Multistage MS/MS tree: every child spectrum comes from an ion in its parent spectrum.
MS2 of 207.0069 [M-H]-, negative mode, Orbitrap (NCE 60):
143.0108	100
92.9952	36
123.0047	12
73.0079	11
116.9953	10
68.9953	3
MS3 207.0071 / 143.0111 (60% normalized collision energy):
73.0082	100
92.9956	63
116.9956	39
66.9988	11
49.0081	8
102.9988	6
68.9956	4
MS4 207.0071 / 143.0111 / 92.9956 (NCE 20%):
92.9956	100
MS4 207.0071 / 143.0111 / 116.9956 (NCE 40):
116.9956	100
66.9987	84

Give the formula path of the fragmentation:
C8H3F4O2-, minus CHFO2 gives C7H2F3-, minus C4H2 gives C3F3-
C8H3F4O2-, minus CHFO2 gives C7H2F3-, minus C2H2 gives C5F3-
Q: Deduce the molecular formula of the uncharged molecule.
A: C8H4F4O2
Q: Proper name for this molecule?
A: 2-Fluoro-6-(trifluoromethyl)benzoic acid
Q: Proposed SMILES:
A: O=C(O)c1c(F)cccc1C(F)(F)F
